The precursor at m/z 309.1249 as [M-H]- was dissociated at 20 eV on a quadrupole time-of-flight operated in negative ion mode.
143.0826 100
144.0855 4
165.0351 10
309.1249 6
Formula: C15H19FN2O4
Fragments: 143.0826 C6H11N2O2-
Smiles: COc1ccc(F)cc1CC(=O)N1CCCC(O)(C(N)=O)C1
